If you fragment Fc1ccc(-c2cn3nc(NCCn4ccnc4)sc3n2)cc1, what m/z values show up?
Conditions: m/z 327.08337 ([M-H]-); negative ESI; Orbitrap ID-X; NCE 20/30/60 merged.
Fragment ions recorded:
[{57.97516, 5}, {67.02966, 100}, {133.05161, 13}, {135.06731, 84}, {192.01612, 9}, {193.02388, 20}, {327.08304, 27}]
